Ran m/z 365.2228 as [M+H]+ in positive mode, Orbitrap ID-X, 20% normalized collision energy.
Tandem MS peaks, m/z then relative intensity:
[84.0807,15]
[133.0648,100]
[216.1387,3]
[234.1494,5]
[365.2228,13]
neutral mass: 364.2151
formula: C23H28N2O2
precursor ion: C23H29N2O2+
fragments: 133.0648 C9H9O+; 84.0807 C5H10N+
smiles: Cc1cccc(C(=O)NC2(C)CCN(C(=O)c3cccc(C)c3C)C2)c1C
